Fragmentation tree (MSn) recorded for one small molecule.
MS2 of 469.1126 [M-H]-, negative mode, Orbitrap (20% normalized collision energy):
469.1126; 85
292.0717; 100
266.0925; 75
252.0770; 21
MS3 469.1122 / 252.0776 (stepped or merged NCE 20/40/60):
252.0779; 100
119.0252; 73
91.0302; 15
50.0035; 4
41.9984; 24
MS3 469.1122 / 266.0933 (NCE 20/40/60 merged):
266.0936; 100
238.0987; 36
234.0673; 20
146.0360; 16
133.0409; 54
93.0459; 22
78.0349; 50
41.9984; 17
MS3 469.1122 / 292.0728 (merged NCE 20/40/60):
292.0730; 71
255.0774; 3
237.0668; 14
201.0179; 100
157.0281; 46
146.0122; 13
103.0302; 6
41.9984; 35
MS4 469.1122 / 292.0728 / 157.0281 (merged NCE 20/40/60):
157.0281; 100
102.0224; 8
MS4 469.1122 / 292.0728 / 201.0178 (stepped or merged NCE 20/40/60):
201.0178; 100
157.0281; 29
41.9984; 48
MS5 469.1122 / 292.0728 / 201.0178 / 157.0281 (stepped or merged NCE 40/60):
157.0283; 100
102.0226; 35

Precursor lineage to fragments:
C23H16F3N4O4-, minus C9H6F3NO2 gives C14H10N3O2-
C23H16F3N4O4-, minus C8H4F3NO2 gives C15H12N3O2-
C23H16F3N4O4-, minus C7H6F3NO gives C16H10N3O3-, minus C8H7O2 gives C8H3N3O-
C23H16F3N4O4-, minus C7H6F3NO gives C16H10N3O3-, minus C7H7 gives C9H3N3O3-, minus CO2 gives C8H3N3O-
Which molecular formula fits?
C23H17F3N4O4
Report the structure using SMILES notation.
O=C(Cn1c(=O)n(Cc2ccccc2)c(=O)c2ncccc21)Nc1ccc(OC(F)(F)F)cc1
Any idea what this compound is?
2-{3-benzyl-2,4-dioxo-1H,2H,3H,4H-pyrido[3,2-d]pyrimidin-1-yl}-N-[4-(trifluoromethoxy)phenyl]acetamide
